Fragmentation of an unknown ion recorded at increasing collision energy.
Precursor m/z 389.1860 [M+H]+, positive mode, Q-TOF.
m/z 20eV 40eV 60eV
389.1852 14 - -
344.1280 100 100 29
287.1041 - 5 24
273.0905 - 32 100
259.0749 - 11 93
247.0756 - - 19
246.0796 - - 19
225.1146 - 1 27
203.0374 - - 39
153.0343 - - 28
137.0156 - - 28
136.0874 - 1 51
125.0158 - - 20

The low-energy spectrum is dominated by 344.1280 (C17H19ClN5O+), the high-energy spectrum by 273.0905 (C14H14ClN4+).
FRAGMENTS: 344.1280 C17H19ClN5O+; 273.0905 C14H14ClN4+; 259.0749 C13H12ClN4+; 247.0756 C12H12ClN4+; 246.0796 C13H13ClN3+; 137.0156 C8H6Cl+; 136.0874 C7H10N3+; 125.0158 C7H6Cl+
FORMULA: C19H25ClN6O
SMILES: CN1CCN(c2cc(NCC(c3ccc(Cl)cc3)N(C)C)ncn2)CC1=O
NAME: 4-(6-{[2-(4-chlorophenyl)-2-(dimethylamino)ethyl]amino}pyrimidin-4-yl)-1-methylpiperazin-2-one
